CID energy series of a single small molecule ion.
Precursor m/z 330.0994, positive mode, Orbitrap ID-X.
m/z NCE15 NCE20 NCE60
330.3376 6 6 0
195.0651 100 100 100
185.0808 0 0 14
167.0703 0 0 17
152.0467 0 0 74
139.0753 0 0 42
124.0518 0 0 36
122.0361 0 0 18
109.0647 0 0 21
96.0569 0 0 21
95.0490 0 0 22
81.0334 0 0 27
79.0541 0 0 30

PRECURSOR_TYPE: [M+H]+. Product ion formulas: 195.0651 C10H11O4+, 167.0703 C9H11O3+, 152.0467 C8H8O3+, 139.0753 C8H11O2+, 124.0518 C7H8O2+, 122.0361 C7H6O2+, 109.0647 C7H9O+, 81.0334 C5H5O+. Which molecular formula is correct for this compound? C14H19NO6S. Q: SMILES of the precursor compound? COc1cc(C(=O)NC2CCS(=O)(=O)C2)cc(OC)c1OC.
